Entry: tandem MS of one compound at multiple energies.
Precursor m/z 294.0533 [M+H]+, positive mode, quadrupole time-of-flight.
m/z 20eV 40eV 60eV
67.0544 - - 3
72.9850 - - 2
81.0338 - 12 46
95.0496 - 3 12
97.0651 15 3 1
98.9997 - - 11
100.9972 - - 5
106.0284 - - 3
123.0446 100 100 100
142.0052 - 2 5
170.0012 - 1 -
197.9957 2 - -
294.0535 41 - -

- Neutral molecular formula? C14H12ClNO4
- What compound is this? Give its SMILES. Cc1cc(C(=O)Nc2ccc(C(=O)O)c(Cl)c2)c(C)o1
